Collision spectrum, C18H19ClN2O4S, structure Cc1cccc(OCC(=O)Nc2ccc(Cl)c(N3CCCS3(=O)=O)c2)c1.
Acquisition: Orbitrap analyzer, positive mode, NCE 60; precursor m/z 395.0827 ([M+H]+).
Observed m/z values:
strong (>30%): 167.037 [C8H8ClN2+] 121.064 [C8H9O+] 109.064 [C7H9O+] 93.069 [C7H9+] 91.054 [C7H7+]
medium (5-30%): 195.031 [C9H8ClN2O+] 161.070 [C9H9N2O+] 154.040 153.036 132.068 [C8H8N2+] 119.060 [C7H7N2+] 95.049 [C6H7O+] 92.057 65.038 [C5H5+] 43.018 [C2H3O+]
